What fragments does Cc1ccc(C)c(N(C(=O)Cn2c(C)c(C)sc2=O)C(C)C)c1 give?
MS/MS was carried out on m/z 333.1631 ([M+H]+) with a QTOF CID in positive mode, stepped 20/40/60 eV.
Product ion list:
```
170.0286 = 100
114.0382 = 90
142.0332 = 84
87.0271 = 19
333.1645 = 4
164.1445 = 3
```
CCS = 175.8
